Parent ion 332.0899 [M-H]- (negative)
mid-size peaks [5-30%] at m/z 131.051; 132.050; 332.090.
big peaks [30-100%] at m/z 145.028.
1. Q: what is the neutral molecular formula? C18H14F3NO2
2. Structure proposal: C(Cc1cc2ccccc2o1)NC(=O)c1ccccc1C(F)(F)F
3. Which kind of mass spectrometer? Bruker timsTOF Pro 2
4. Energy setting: 20 eV
5. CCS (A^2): 176.3
